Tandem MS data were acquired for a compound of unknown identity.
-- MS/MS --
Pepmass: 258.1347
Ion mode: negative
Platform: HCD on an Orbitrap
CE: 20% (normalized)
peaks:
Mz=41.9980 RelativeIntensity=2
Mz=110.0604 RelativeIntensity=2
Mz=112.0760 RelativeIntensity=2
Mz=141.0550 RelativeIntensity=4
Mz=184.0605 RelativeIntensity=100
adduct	[M-H]-
formula	C12H21NO5
smiles	CC(C)(C)OC(=O)NC(C(=O)O)C1CCOCC1
